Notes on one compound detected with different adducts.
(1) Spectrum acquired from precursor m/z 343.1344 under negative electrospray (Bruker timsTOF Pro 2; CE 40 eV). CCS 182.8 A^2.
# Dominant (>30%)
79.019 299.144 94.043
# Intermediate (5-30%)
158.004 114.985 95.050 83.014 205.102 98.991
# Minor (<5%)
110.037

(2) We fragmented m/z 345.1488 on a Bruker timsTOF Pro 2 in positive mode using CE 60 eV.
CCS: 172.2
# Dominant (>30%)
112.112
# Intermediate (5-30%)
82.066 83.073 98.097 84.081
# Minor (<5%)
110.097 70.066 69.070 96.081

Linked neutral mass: 344.1417 from 343.1344 as [M-H]-; 344.1415 from 345.1488 as [M+H]+
Which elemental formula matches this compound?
C15H24N2O5S
Which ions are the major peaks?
from the [M-H]- precursor, 299.144 C14H23N2O3S-, 158.004 C6H6O3S-, 114.985 C4H3O2S-, 94.043 C6H6O-, 79.019 C5H3O-
Proposed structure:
Cc1oc(C)c(S(=O)(=O)N(C)CC2CCN(C)CC2)c1C(=O)O
